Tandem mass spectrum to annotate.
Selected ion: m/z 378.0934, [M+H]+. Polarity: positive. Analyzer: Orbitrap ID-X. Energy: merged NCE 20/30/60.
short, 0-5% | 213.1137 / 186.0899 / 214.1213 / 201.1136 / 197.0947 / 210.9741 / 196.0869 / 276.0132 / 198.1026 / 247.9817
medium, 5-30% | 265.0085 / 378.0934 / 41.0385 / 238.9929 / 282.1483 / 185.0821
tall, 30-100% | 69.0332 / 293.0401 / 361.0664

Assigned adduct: [M+H]+. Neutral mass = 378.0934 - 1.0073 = 377.0861 Da.
The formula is C16H20BrN5O (+2.7 ppm, RDBE 9).
The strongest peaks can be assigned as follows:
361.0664 C16H18BrN4O+, loss of ammonia (H3N)
293.0401 C12H14BrN4+, loss of C4H7NO
282.1483 C16H18N4O+, loss of BrH3N
265.0085 C10H10BrN4+, loss of C6H11NO
238.9929 C8H8BrN4+, loss of C8H13NO
69.0332 C4H5O+, loss of C12H16BrN5
41.0385 C3H5+, loss of C13H16BrN5O
Substructures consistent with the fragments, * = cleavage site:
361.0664 *C1CCCN(c2c(Br)cnc3[nH]cc(NC(=O)C4CC4)c23)C1
293.0401 *c1c[nH]c2ncc(Br)c(N3CCCC(N)C3)c12
282.1483 *c1cnc2[nH]cc(NC(=O)C3CC3)c2c1N1CCCC(*)C1
69.0332 *C(=O)C1CC1
Spectrum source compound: NC1CCCN(c2c(Br)cnc3[nH]cc(NC(=O)C4CC4)c23)C1, C16H20BrN5O.
